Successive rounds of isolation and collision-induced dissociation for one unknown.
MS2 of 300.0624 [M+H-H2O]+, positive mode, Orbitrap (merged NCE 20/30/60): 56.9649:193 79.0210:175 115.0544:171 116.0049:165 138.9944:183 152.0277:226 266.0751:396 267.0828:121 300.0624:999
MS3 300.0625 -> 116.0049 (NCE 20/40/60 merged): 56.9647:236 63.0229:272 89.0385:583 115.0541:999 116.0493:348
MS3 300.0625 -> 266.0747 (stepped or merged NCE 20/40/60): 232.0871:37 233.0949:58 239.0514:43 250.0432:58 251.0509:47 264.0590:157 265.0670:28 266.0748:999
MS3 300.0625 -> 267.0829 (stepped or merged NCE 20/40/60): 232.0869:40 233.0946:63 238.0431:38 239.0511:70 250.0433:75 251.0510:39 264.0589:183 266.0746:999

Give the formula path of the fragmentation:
C15H14N3S2+ -(H2S)-> C15H12N3S+
C15H14N3S2+ -(HS)-> C15H13N3S+
1. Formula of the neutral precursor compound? C15H15N3OS2
2. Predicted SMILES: n1ccc2sc(NCC(O)(c3cccs3)C3CC3)nc2c1
